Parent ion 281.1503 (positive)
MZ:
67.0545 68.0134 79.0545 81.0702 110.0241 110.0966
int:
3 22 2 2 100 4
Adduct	[M+H]+
Candidate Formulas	C14H20N2O4 (+2.6 ppm), C12H25O5P (-3.3 ppm), C8H21N6O3P (+6.2 ppm); 19 CHNOPSFCl formulas within 10 ppm
Formula	C14H20N2O4
Fragments	110.0966 C7H12N+, 110.0241 C5H4NO2+, 68.0134 C3H2NO+, 67.0545 C5H7+
Groups	carboxylic acid; amide; piperidine
Smiles	Cc1ocnc1C(=O)N1CCCC(C(C)(C)C(=O)O)C1
Instrument	Bruker timsTOF Pro 2
Collision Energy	60 eV
Ccs	159.0
